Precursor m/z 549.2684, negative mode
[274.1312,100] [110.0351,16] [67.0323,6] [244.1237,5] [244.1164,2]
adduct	[2M-H]-
formula	C13H17N5O2
smiles	Cn1nccc1C1OCCC1CNC(=O)c1cc[nH]n1
instrument	Bruker timsTOF Pro 2
collision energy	60 eV
ccs	230.0
